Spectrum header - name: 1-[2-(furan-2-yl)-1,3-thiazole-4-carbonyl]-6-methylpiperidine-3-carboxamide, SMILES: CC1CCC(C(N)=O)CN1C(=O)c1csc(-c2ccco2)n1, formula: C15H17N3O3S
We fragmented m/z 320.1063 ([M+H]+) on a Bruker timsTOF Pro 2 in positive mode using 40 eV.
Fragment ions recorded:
81.0699	2
106.0290	22
150.0016	10
177.9961	100
179.9920	6
